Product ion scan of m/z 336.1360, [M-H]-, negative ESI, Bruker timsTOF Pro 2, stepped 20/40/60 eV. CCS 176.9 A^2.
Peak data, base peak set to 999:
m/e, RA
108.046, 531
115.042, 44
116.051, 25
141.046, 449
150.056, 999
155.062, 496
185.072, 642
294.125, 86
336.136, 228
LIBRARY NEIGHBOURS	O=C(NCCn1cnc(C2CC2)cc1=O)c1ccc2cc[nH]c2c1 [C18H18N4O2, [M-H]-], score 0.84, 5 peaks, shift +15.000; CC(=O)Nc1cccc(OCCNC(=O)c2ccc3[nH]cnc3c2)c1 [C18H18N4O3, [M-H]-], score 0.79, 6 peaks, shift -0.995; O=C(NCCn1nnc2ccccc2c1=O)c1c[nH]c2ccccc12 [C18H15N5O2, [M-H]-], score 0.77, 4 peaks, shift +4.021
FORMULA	C19H19N3O3
SMILES	CC(=O)Nc1cccc(OCCNC(=O)c2ccc3cc[nH]c3c2)c1
